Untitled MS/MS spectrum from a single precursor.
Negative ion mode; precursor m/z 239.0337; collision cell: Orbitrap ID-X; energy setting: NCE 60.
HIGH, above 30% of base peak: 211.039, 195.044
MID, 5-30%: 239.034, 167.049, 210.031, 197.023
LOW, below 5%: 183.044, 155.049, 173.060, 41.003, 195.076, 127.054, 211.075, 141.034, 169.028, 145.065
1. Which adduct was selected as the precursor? [M-H]-
2. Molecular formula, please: C14H8O4
3. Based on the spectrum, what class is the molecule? Benzenoids > Anthracenes
4. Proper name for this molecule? Xanthopurpurin
5. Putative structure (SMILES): c1ccc2c(c1)C(=O)c1cc(O)cc(O)c1C2=O
